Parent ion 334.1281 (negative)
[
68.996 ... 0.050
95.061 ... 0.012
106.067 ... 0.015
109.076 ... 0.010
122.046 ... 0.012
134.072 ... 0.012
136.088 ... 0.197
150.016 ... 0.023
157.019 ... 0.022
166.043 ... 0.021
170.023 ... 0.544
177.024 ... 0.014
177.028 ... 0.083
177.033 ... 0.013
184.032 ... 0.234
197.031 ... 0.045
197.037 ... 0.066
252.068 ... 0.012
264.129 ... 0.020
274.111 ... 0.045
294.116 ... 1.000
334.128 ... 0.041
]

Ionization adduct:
[M-H]-
Which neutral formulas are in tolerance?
C16H16F3N5 (-1.2 ppm), C15H20F3NO4 (+2.8 ppm), C10H18F5N5O2 (-8.0 ppm); 50 CHNOPSFCl formulas within 10 ppm
Provide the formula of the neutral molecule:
C16H16F3N5
What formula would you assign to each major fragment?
294.116 C16H13FN5-, 274.111 C16H12N5-, 177.028 C9H3F2N2-, 170.023 C8H3F3N-, 136.088 C7H10N3-, 68.996 CF3-
Substructures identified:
aniline nitrogen, nitrile, benzene ring, trifluoromethyl
SMILES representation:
N#Cc1ccc(C(F)(F)F)c(NCc2nnc3n2CCCCC3)c1
Which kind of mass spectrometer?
Bruker timsTOF Pro 2
CE:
40 eV
CCS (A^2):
172.6
